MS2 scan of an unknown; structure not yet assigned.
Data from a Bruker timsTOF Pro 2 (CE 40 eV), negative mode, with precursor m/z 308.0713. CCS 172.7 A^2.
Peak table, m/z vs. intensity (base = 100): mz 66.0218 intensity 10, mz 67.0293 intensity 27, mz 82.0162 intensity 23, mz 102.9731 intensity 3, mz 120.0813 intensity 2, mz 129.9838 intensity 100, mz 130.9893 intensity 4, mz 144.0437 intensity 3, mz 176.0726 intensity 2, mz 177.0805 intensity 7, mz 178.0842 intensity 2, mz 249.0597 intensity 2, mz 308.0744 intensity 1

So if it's [M-H]-, the molecule itself is 308.0713 + 1.0073 = 309.0786 Da.
Accurate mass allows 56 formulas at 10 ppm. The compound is C13H15N3O4S (+0.8 ppm, 8 rings plus double bonds).
Peak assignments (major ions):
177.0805 C10H11NO2-, loss of C3H3N2O2S
129.9838 C3H2N2O2S-, loss of C10H12NO2
67.0293 C3H3N2-, loss of C10H11NO4S
Fragment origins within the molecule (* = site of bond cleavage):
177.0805 *Nc1cc(C)c(C)c(C(=O)OC)c1
129.9838 *S(=O)(=O)c1cn[nH]c1
67.0293 *c1cn[nH]c1
The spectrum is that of methyl 2,3-dimethyl-5-(1H-pyrazole-4-sulfonamido)benzoate, C13H15N3O4S, SMILES COC(=O)c1cc(NS(=O)(=O)c2cn[nH]c2)cc(C)c1C.
